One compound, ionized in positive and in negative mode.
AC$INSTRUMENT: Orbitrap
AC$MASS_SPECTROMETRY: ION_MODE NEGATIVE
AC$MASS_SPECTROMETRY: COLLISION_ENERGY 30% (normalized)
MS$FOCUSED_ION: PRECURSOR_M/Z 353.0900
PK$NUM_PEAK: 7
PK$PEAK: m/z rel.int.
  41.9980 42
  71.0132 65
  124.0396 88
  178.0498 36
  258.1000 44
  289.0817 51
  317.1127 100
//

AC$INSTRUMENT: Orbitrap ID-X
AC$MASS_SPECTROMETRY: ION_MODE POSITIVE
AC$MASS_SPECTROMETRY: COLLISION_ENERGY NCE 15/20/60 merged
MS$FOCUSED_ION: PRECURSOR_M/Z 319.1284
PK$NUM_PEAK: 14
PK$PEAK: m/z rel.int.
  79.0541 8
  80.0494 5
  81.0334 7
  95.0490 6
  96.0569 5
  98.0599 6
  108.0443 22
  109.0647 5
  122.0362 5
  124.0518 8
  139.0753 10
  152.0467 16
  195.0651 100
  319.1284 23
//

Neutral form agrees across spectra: 318.1206 from 353.0900 as [M+Cl]-, 318.1211 from 319.1284 as [M+H]+.
Q: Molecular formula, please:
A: C16H18N2O5
Q: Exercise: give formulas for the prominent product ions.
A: from the [M+H]+ precursor, 195.0651 C10H11O4+, 152.0467 C8H8O3+, 139.0753 C8H11O2+, 124.0518 C7H8O2+, 108.0443 C6H6NO+
Q: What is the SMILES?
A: COc1cc(C(=O)Nc2onc3c2CCC3)cc(OC)c1OC
